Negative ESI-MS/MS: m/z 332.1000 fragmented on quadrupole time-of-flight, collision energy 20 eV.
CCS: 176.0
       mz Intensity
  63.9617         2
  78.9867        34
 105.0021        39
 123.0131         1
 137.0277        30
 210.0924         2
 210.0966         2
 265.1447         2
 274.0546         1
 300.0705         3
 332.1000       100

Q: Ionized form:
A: [M-H]-
Q: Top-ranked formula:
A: C14H23NO4S2
Q: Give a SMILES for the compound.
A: C(C)(C)(C)C(NC(=O)CS(=O)(=O)CCOC)c1cccs1
